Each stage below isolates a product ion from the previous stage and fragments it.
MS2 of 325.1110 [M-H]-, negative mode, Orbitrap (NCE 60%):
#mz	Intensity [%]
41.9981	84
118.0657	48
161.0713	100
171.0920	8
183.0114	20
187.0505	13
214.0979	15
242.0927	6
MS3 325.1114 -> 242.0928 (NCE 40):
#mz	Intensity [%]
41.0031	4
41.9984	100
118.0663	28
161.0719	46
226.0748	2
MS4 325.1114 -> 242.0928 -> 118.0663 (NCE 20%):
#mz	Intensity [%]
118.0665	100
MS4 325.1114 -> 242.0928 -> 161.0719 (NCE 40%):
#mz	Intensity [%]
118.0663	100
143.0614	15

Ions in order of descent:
C14H15F2N4O3- -(CH3F2NO)-> C13H12N3O2- -(C5H4N2O2)-> C8H8N-
C14H15F2N4O3- -(CH3F2NO)-> C13H12N3O2- -(C4H3NO)-> C9H9N2O-
Q: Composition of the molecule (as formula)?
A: C14H16F2N4O3
Q: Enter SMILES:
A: NC(CC(F)F)C(=O)Nc1ccc(C2CC(=O)NC(=O)N2)cc1
